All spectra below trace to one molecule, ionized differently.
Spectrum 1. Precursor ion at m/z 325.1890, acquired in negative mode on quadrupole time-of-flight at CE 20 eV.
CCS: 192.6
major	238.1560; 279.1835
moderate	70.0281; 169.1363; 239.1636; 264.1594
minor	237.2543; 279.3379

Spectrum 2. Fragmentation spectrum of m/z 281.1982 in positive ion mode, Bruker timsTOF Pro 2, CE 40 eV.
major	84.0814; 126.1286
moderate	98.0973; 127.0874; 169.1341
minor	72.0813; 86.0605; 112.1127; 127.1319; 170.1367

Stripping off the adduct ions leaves 280.1908 from 325.1890 as [M+HCOO]-; 280.1909 from 281.1982 as [M+H]+.
Formula: C14H24N4O2
Fragments: from the [M+HCOO]- precursor, 279.1835 C14H23N4O2-, 238.1560 C12H20N3O2-, 169.1363 C9H17N2O-, 70.0281 C3H4NO-
Smiles: CCCN1CCCC1CNC(=O)Nc1c(C)noc1C
